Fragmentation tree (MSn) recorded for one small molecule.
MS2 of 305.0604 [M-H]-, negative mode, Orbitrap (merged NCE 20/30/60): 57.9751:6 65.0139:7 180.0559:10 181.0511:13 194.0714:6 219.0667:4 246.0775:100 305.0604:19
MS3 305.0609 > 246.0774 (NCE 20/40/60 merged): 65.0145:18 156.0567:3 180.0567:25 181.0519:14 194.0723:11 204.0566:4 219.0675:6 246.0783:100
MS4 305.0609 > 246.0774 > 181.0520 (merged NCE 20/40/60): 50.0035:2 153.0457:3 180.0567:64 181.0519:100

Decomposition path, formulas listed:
C15H9N6S- -(CHNS)-> C14H8N5-
FORMULA	C15H10N6S
SMILES	Cc1cc(Sc2ncn[nH]2)n2c(nc3ccccc32)c1C#N
NAME	3-methyl-1-(1H-1,2,4-triazol-5-ylsulfanyl)pyrido[1,2-a]benzimidazole-4-carbonitrile
